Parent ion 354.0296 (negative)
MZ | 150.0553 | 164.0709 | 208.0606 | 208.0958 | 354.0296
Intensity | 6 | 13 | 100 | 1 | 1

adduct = [M-H]-
candidate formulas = C9H8F3N5O7 (-2.0 ppm), C16H10FN5S2 (+2.0 ppm), C15H15ClNO5P (-2.1 ppm), C17H10ClN3O4 (+2.5 ppm), C16H15Cl2NO4 (-2.6 ppm); 63 CHNOPSFCl formulas within 5 ppm
formula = C16H15Cl2NO4
groups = carboxylic acid; ester; methoxy; benzene ring; aryl chloride
smiles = COC(=O)C1=C(C)NC(C)=C(C(=O)O)C1c1cccc(Cl)c1Cl
instrument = Orbitrap ID-X
collision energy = 15% (normalized)
